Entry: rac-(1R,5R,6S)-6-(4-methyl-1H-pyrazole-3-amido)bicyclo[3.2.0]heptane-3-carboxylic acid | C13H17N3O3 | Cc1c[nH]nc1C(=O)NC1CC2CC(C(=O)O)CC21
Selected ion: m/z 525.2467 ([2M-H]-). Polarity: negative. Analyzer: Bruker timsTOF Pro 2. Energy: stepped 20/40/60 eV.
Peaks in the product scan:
+++ (30-100%): 262.120 [C13H16N3O3-] 244.109 [C13H14N3O2-]. ++ (5-30%): 525.247 150.067 [C7H8N3O-]. + (0-5%): 173.109 124.052 [C5H6N3O-] 81.046 [C4H5N2-].
CCS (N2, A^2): 227.7
